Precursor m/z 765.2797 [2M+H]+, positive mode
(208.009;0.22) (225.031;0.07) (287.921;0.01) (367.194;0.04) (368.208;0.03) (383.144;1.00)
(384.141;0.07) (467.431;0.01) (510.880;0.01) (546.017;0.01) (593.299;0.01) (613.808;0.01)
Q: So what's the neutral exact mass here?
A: 382.1351
Q: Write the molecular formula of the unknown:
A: C21H22N2O3S
Q: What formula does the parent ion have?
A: C42H45N4O6S2+
Q: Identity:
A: 6-[(2-benzylpiperidin-1-yl)sulfonyl]-1,2-dihydroquinolin-2-one
Q: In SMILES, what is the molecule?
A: O=c1ccc2cc(S(=O)(=O)N3CCCCC3Cc3ccccc3)ccc2[nH]1
Q: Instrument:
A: Bruker timsTOF Pro 2
Q: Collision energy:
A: 40 eV
Q: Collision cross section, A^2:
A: 272.6
